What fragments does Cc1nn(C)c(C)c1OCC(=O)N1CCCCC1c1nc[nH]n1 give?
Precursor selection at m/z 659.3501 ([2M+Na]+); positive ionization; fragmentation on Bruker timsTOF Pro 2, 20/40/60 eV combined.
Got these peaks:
mz,intensity,formula
106.0644,3,C7H8N+
121.0470,3,
175.0929,3,
341.1702,100,C15H22N6NaO2+
Collision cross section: 240.4
